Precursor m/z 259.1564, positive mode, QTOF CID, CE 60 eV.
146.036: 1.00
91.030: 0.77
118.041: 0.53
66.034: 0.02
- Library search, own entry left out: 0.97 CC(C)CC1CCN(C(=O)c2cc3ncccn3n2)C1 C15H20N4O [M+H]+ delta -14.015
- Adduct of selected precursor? [M+H]+
- Formula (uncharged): C14H18N4O
- Which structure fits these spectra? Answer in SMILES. CCCC1CCN(C(=O)c2cc3ncccn3n2)C1
- What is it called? 3-propyl-1-{pyrazolo[1,5-a]pyrimidine-2-carbonyl}pyrrolidine
